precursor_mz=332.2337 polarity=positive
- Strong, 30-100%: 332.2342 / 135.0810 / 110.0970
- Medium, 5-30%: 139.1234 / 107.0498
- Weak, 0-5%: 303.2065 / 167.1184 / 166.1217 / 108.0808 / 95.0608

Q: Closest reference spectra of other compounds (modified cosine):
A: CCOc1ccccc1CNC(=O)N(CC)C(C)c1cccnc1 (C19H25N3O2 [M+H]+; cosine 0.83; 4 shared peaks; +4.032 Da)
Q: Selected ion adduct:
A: [M+H]+
Q: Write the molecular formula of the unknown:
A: C19H29N3O2
Q: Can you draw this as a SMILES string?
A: CCOc1ccc(CN(C)C(=O)CNC2CCNC23CCC3)cc1
Q: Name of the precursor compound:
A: 2-({5-azaspiro[3.4]octan-8-yl}amino)-N-[(4-ethoxyphenyl)methyl]-N-methylacetamide
Q: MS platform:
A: Bruker timsTOF Pro 2
Q: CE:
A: 20 eV
Q: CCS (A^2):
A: 184.6
